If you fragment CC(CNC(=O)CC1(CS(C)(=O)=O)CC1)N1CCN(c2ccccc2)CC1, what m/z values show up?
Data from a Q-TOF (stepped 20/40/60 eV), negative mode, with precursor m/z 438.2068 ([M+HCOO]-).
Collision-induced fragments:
392.2026 100
147.0482 37
78.9865 20
132.0252 5
CCS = 207.4
